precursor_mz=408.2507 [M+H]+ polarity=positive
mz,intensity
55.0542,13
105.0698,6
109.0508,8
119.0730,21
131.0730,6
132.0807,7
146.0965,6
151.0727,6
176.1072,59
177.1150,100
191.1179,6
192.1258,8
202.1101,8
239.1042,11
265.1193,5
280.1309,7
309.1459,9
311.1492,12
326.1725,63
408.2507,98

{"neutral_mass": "407.2434", "formula": "C22H29N7O", "fragments": "326.1725 C16H20N7O+; 311.1492 C15H17N7O+; 309.1459 C16H17N6O+; 239.1042 C12H11N6+; 177.1150 C11H15NO+; 176.1072 C11H14NO+; 119.0730 C8H9N+; 55.0542 C4H7+", "class": "Organoheterocyclic compounds > Oxazinanes > Morpholines", "smiles": "Cc1cc(N2CCOCC2)ccc1Nc1nc(NC2CCCCC2)c2[nH]cnc2n1", "instrument": "Orbitrap ID-X", "collision_energy": "NCE 20/60 merged"}
